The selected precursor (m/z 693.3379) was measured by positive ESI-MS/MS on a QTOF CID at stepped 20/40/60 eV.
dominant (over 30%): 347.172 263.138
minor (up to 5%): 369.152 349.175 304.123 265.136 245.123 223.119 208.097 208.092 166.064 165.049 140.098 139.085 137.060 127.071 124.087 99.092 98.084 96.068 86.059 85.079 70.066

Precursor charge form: [2M+H]+
Mass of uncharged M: 346.1641
Anyone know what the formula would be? C17H22N4O4
Structure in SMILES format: COc1ccccc1OCC(=O)N1CCN(Cc2noc(C)n2)CC1
